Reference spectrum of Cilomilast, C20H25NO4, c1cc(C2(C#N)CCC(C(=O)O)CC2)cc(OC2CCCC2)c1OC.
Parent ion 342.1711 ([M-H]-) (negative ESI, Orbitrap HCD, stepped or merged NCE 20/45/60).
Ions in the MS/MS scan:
- above 30% of base peak: 342.169 [C20H24NO4-]
- 5-30%: 214.086 [C13H12NO2-] 188.083 [C12H12O2-]
- below 5%: 228.101 [C14H14NO2-] 215.093 [C13H13NO2-] 203.106 [C13H15O2-] 187.075 [C12H11O2-] 186.055 [C11H8NO2-] 170.096 [C12H12N-] 161.060 [C10H9O2-] 159.031 [C9H5NO2-]
